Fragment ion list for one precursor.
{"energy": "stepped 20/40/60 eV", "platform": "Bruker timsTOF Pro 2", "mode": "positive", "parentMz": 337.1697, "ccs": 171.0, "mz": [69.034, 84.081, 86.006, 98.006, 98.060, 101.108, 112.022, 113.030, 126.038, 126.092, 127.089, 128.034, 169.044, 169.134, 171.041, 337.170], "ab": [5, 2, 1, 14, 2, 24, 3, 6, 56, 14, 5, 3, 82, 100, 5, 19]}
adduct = [M+H]+
formula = C16H24N4O2S
smiles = CC(CNC(=O)N1CCCN(C(=O)C2CC2)CC1)c1nccs1
